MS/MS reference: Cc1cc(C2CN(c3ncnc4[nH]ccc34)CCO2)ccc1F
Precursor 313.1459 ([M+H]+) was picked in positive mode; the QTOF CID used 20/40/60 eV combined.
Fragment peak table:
S [over 30%] | 313.146
M [5 to 30%] | 93.045	107.049	118.041	120.056	134.072	161.083
W [up to 5%] | 107.061	108.056	117.046	133.064	134.059	135.067	144.057	147.067	159.067
